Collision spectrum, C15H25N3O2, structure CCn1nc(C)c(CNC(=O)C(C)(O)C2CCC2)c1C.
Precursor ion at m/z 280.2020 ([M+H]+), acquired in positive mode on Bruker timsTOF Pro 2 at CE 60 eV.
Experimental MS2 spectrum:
strong (>30%): 109.076 [C6H9N2+]
medium (5-30%): 137.107 [C8H13N2+] 123.092 [C7H11N2+] 108.068 [C6H8N2+] 97.074 95.060 [C5H7N2+] 82.065 [C5H8N+] 68.050 [C4H6N+]
CCS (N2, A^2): 168.4
